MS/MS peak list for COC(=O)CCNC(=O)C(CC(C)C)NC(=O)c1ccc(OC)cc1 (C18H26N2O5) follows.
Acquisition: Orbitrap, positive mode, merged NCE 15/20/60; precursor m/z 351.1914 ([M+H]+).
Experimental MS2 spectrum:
strong (>30%): 135.0438 220.1332 248.1279
medium (5-30%): 104.0705
weak (<5%): 95.0487 125.0592
